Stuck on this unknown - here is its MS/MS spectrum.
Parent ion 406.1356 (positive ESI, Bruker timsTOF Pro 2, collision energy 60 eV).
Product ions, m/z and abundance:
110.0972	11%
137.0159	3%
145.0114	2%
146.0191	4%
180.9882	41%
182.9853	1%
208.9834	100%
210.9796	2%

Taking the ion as [M+H]+, the neutral mass is 406.1356 - 1.0073 = 405.1283 Da.
Accurate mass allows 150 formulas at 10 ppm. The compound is C20H24ClN3O2S (+1.4 ppm, 10 rings plus double bonds).
Key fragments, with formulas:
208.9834 C10H6ClOS+, loss of C10H19N3O
180.9882 C9H6ClS+, loss of C11H19N3O2
146.0191 C9H6S+, loss of C11H19ClN3O2
110.0972 C7H12N+, loss of C13H13ClN2O2S
Putative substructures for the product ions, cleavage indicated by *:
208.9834 *C(=O)c1sc2cc(C)ccc2c1Cl
180.9882 *c1sc2cc(C)ccc2c1Cl
146.0191 *c1sc2cc(C)ccc2c1*
Output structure c1(C(=O)N2CCC(N3CCCC3C(N)=O)CC2)sc2cc(C)ccc2c1Cl, formula C20H24ClN3O2S.
